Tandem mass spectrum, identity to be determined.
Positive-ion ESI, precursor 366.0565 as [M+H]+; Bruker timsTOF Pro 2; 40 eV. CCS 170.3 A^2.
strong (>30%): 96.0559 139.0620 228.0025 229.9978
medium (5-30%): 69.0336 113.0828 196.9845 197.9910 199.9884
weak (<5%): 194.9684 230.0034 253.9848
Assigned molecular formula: C14H16BrN5O2. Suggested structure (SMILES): O=C(NCCc1ncn[nH]1)C1CCOC1c1cncc(Br)c1. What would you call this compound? rac-(2R,3R)-2-(5-bromopyridin-3-yl)-N-[2-(1H-1,2,4-triazol-5-yl)ethyl]oxolane-3-carboxamide.
